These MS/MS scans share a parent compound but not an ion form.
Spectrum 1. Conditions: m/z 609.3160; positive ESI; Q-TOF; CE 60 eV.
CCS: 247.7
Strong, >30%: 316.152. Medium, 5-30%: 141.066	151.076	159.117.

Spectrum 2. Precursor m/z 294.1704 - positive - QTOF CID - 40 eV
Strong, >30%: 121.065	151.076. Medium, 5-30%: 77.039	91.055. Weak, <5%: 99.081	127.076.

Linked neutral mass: 293.1634 from 609.3160 as [2M+Na]+; 293.1631 from 294.1704 as [M+H]+
{"formula": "C16H23NO4", "fragments": "from the [2M+Na]+ precursor, 316.152 C16H23NNaO4+, 151.076 C9H11O2+", "smiles": "c1cc(CNC(=O)C2CCCOC2C)c(OC)cc1OC"}
